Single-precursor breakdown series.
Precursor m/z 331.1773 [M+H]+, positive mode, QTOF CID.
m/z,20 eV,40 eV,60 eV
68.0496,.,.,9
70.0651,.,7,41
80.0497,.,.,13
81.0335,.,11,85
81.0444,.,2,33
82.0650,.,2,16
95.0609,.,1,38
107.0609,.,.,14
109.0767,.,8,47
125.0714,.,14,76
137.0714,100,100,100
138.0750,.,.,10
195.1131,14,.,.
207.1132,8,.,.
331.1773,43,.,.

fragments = 195.1131 C10H15N2O2+, 137.0714 C7H9N2O+, 125.0714 C6H9N2O+, 109.0767 C6H9N2+, 107.0609 C6H7N2+, 95.0609 C5H7N2+, 82.0650 C5H8N+, 81.0444 C4H5N2+
formula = C17H22N4O3
smiles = C1CCC(C(=O)NCc2ccco2)N1Cc1cnc2n1CCOC2
